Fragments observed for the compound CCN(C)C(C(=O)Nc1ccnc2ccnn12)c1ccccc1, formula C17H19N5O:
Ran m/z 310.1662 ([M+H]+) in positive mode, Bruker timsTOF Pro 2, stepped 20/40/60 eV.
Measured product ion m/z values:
90.047 23 C7H6+
91.055 22 C7H7+
93.046 23 C5H5N2+
94.041 49
103.030 21 C6H3N2+
103.055 23 C8H7+
104.050 21 C7H6N+
118.041 72 C6H4N3+
120.057 88 C6H6N3+
120.082 117 C8H10N+
130.066 23 C9H8N+
148.113 999 C10H14N+
176.108 98 C11H14NO+
223.098 409 C13H11N4+
251.093 311 C14H11N4O+
310.166 114 C17H20N5O+
